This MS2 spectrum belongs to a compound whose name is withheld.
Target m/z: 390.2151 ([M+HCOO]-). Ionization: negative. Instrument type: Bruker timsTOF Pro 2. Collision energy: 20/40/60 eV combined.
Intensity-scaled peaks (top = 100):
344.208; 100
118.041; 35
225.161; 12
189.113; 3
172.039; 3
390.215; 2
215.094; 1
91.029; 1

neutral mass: 345.2165
precursor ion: C19H28N5O4-
fragments: 344.208 C18H26N5O2-, 225.161 C12H21N2O2-, 118.041 C6H4N3-
neutral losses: CH2O2 (formic acid from the adduct) to 344.208
formula: C18H27N5O2
rdbe: 8
groups: methoxy; urea; pyridine
smiles: COCC1(CNC(=O)NC(c2nnc3ccccn23)C(C)C)CCC1
